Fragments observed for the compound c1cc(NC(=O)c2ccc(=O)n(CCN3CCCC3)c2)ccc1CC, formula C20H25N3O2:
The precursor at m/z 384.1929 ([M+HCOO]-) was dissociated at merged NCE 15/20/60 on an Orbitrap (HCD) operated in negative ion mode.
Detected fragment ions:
mz,intensity,formula
41.9980,3,CNO-
44.9977,3,
92.0499,5,C6H6N-
94.0292,31,C5H4NO-
120.0448,13,C7H6NO-
191.1181,4,C11H15N2O-
241.0972,7,C14H13N2O2-
338.1874,100,C20H24N3O2-
